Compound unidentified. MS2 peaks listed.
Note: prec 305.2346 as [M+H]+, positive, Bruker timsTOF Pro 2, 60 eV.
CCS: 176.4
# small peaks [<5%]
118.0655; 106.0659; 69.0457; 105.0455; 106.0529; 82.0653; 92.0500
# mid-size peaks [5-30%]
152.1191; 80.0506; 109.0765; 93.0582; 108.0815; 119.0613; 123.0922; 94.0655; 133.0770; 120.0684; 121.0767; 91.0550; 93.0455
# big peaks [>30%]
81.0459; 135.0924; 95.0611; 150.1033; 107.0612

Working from [M+H]+: M = 305.2346 - 1.0073 = 304.2273 Da.
Neutral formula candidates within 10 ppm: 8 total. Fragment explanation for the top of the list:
C14H29FN4O2 -0.4 ppm, 28%
C17H28N4O +3.3 ppm, 100%
C10H25FN10 +8.4 ppm, 58%
Note: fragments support C17H28N4O best. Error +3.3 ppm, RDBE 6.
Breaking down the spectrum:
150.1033 C8H12N3+, loss of C9H17NO
135.0924 C8H11N2+, loss of C9H18N2O
107.0612 C6H7N2+, loss of C11H22N2O
95.0611 C5H7N2+, loss of C12H22N2O
81.0459 C4H5N2+, loss of C13H24N2O
Possible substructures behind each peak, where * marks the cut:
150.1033 *N1CCC(c2ccn[nH]2)CC1
135.0924 *CCC(CC*)c1ccn[nH]1
81.0459 *C(*)c1ccn[nH]1
Top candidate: N-[(2-methylcyclohexyl)methyl]-4-(1H-pyrazol-5-yl)piperidine-1-carboxamide, C17H28N4O, SMILES CC1CCCCC1CNC(=O)N1CCC(c2ccn[nH]2)CC1
